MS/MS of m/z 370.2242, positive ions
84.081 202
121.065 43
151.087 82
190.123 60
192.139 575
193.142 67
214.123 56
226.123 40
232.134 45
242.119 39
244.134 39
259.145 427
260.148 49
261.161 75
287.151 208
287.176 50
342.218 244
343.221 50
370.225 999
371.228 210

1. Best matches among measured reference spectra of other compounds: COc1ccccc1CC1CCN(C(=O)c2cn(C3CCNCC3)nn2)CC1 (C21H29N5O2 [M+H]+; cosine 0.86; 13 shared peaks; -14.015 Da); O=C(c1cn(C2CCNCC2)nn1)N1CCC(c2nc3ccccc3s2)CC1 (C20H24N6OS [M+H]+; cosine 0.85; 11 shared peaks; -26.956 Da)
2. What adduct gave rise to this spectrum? [M+H]+
3. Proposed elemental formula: C20H27N5O2
4. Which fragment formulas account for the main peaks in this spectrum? 287.151 C15H19N4O2+, 192.139 C12H18NO+, 190.123 C12H16NO+, 121.065 C8H9O+, 84.081 C5H10N+
5. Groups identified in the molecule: amide; methoxy; secondary amine; benzene ring; piperidine; pyrrolidine
6. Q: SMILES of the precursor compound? COc1ccccc1CC1CCCN1C(=O)c1cn(C2CCNCC2)nn1
7. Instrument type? Bruker timsTOF Pro 2
8. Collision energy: 20 eV
9. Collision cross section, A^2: 193.8
